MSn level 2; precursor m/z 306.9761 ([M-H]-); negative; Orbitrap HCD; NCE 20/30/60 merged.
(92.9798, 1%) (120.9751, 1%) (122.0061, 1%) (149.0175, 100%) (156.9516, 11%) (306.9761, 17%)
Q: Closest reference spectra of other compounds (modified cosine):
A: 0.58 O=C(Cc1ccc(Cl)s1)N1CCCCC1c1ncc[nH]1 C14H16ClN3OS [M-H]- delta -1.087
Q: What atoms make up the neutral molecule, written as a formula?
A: C13H9ClN2OS2
Q: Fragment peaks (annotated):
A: 156.9516 C6H2ClOS-, 149.0175 C7H5N2S-
Q: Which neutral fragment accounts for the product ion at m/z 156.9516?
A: C7H6N2S
Q: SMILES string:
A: s1c(Cl)ccc1CC(=O)Nc1nc2ccccc2s1
